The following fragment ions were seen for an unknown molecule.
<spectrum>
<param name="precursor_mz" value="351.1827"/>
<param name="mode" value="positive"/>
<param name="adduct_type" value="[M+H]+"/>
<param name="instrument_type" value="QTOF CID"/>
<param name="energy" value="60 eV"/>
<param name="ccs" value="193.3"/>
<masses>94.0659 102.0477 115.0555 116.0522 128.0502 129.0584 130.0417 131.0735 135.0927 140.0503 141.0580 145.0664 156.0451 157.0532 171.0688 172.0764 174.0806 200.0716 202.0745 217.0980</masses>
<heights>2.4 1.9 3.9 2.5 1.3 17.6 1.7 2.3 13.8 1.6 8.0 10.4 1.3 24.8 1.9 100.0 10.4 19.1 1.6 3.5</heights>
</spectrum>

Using [M+H]+, the arithmetic 351.1827 - 1.0073 gives 350.1754 Da for M.
The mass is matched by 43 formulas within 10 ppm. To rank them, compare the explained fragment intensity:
C17H23FN4O3 0.0 ppm, 100%
C13H19FN10O +7.7 ppm, 100%
C20H22N4O2 +3.3 ppm, 99%
Product-ion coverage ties C20H22N4O2 with C17H23FN4O3; formula assigned as C20H22N4O2 (+3.3 ppm, RDBE 12).
Formulas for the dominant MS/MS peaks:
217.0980 C12H13N2O2+, loss of C8H10N2
200.0716 C12H10NO2+, loss of C8H13N3
174.0806 C10H10N2O+, loss of C10H13N2O
172.0764 C11H10NO+, loss of C9H13N3O
141.0580 C10H7N+, loss of C10H16N3O2
135.0927 C8H11N2+, loss of C12H12N2O2
129.0584 C9H7N+, loss of C11H16N3O2
In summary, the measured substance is COc1ccc2cc(C(=O)NC3CCCc4c3cnn4C)c(C)nc2c1, of composition C20H22N4O2.
